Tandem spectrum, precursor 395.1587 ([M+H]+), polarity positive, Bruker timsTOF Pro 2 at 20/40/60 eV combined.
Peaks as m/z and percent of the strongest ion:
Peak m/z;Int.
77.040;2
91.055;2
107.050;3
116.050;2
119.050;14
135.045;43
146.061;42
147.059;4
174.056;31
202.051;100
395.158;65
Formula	C20H21F3N2O3
Smiles	COc1ccc(-c2ocnc2C(=O)N2CCC(C(F)(F)F)C3(CCC3)C2)cc1
